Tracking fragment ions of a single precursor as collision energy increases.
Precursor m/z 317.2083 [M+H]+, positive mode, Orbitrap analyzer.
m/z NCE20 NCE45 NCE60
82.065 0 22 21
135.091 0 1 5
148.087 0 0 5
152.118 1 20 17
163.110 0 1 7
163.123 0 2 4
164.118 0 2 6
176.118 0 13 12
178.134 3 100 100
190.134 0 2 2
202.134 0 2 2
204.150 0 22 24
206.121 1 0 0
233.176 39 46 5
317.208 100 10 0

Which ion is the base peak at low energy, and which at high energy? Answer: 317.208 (C16H25N6O+) and 178.134 (C10H16N3+), respectively.
1. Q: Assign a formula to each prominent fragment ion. 233.176 C13H21N4+, 204.150 C12H18N3+, 178.134 C10H16N3+, 176.118 C10H14N3+, 152.118 C8H14N3+, 82.065 C5H8N+
2. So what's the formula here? C16H24N6O
3. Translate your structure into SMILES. n1nc(CN2CCN(c3nc(C)nc(C)c3CC)CC2)oc1C
